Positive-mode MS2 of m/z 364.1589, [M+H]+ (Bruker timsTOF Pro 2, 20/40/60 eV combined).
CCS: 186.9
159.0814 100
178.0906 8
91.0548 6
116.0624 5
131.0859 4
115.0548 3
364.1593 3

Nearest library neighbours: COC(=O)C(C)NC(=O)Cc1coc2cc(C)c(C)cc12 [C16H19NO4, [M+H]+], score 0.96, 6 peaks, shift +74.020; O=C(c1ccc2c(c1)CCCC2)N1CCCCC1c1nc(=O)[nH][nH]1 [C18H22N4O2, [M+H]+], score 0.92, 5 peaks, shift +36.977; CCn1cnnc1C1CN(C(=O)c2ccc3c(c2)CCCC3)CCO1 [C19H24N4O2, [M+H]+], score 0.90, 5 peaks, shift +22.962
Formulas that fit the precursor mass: C14H28F3NO2S2 (+0.7 ppm), C19H25NO4S (+3.3 ppm), C12H26FNO10 (-6.7 ppm), C20H26FNS2 (+7.0 ppm); 71 CHNOPSFCl formulas within 10 ppm
Give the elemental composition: C19H25NO4S
MS2 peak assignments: 178.0906 C7H16NO2S+; 159.0814 C11H11O+; 131.0859 C10H11+; 116.0624 C9H8+; 115.0548 C9H7+
Molecular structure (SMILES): CCCN(C(=O)Cc1coc2c(C)c(C)ccc12)C1CCS(=O)(=O)C1
